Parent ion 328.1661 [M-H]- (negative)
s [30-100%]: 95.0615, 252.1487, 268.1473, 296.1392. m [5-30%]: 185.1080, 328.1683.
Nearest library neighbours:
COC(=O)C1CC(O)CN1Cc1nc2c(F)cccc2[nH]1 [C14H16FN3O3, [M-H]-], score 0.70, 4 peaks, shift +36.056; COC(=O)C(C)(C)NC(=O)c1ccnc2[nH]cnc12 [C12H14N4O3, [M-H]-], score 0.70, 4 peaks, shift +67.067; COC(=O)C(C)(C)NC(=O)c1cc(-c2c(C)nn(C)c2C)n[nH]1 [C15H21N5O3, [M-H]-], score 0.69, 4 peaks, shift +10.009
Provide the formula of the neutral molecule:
C18H23N3O3
Key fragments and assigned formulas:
296.1392 C17H18N3O2-, 252.1487 C16H18N3-, 95.0615 C5H7N2-
Anyone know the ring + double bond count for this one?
9
Which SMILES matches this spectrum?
COC(=O)C(C)(C)NC(=O)c1cccc(Cn2nc(C)cc2C)c1
Which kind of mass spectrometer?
Bruker timsTOF Pro 2
Which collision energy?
20/40/60 eV combined
CCS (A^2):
189.9
